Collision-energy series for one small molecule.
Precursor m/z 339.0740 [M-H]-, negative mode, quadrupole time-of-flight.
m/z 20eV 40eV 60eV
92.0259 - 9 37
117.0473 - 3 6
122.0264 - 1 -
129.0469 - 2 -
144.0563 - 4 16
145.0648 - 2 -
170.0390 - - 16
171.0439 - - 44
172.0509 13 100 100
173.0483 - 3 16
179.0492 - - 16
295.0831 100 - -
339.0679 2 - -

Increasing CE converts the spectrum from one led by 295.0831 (C15H11N4O3-) to one led by 172.0509 (C9H6N3O-).
What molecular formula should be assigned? C16H12N4O5. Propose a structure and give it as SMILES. Cc1ccc(NC(=O)c2cc(C(=O)O)cc([N+](=O)[O-])c2)c2[nH]ncc12.
